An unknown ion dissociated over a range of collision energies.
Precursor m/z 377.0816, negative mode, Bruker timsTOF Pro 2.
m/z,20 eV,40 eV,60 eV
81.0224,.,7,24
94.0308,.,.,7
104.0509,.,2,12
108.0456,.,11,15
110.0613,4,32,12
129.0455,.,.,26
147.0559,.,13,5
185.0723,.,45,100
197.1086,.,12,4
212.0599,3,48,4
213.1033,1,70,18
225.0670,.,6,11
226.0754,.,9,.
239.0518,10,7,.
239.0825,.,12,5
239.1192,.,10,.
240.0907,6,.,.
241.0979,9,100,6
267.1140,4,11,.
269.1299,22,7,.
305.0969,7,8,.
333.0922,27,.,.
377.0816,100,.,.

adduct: [M-H]-
fragments: 333.0922 C16H17N2O4S-; 269.1299 C16H17N2O2-; 267.1140 C16H15N2O2-; 241.0979 C14H13N2O2-; 239.1192 C15H15N2O-; 239.0825 C14H11N2O2-; 225.0670 C13H9N2O2-; 213.1033 C13H13N2O-
formula: C17H18N2O6S
smiles: Cc1oc(CNC(=O)c2ccc(N3CCCS3(=O)=O)cc2)cc1C(=O)O
name: 5-({[4-(1,1-dioxo-1lambda6,2-thiazolidin-2-yl)phenyl]formamido}methyl)-2-methylfuran-3-carboxylic acid
